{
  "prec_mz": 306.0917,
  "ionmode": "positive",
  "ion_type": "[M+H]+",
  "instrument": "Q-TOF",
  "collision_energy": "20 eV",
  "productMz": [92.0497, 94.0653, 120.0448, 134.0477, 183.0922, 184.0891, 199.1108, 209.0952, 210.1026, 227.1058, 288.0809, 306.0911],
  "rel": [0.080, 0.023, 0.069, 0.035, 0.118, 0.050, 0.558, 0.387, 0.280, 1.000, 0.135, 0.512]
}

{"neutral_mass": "305.0834", "candidate_formulas": "C10H18ClF2NO5 (+0.9 ppm), C14H15N3O3S (+3.3 ppm), C12H17F2N3S2 (+4.0 ppm), C10H19F3NO2PS (+5.9 ppm), C9H19ClF2N3O2P (-8.9 ppm); 54 CHNOPSFCl formulas within 10 ppm", "formula": "C14H15N3O3S", "fragments": "227.1058 C13H13N3O+; 210.1026 C13H12N3+; 209.0952 C13H11N3+", "groups": "amide; aniline nitrogen; sulfonamide; benzene ring; pyridine", "smiles": "c1(C(=O)Nc2ccccc2NS(C)(=O)=O)cccc(C)n1"}
